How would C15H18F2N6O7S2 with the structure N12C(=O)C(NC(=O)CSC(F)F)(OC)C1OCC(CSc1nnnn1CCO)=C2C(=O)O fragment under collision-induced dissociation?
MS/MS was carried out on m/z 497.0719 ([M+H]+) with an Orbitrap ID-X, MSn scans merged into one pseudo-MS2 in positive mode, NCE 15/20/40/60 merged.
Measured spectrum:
intense, over 30%: 122.0474 137.0709 199.0712 [C6H13F2N2OS+] 323.0507 [C11H13F2N2O5S+]
moderate, 5 to 30%: 66.0337 [C4H4N+] 67.0415 [C4H5N+] 68.0494 155.0814
